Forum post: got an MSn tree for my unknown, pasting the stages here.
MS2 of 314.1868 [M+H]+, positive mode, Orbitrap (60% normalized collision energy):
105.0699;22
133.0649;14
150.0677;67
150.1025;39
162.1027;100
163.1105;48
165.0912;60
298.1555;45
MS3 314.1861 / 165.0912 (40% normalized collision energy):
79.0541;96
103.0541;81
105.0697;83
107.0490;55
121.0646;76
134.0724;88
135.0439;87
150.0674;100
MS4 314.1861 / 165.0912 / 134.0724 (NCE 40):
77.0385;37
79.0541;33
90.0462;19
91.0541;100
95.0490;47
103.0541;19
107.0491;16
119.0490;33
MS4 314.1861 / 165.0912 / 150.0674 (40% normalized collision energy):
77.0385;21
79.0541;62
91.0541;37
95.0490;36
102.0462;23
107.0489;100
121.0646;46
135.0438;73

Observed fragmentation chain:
C18H24N3O2+, minus C8H11N3 gives C10H13O2+, minus CH3O gives C9H10O+
C18H24N3O2+, minus C8H11N3 gives C10H13O2+, minus CH3 gives C9H10O2+
1. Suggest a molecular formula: C18H23N3O2
2. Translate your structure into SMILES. COc1ccc(CCNc2nc(C)nc3c2CCC3)cc1OC
